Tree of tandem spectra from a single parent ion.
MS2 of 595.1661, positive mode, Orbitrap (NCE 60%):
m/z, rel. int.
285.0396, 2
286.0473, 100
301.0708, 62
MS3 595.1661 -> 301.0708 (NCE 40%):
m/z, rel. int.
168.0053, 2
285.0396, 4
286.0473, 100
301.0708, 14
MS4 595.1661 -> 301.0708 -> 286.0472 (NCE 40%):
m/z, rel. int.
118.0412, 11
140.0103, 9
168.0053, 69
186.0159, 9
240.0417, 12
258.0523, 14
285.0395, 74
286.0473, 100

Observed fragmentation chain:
C27H31O15+ -(C11H18O9)-> C16H13O6+ -(CH3)-> C15H10O6+
Ion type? [M+H]+
What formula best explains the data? C27H30O15
Predicted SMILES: COc1c(OC2OC(COC3OCC(O)C(O)C3O)C(O)C(O)C2O)cc2occ(-c3ccc(O)cc3)c(=O)c2c1O
Chemical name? Tectorigenin 7-O-xylosylglucoside
Natural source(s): Pueraria montana
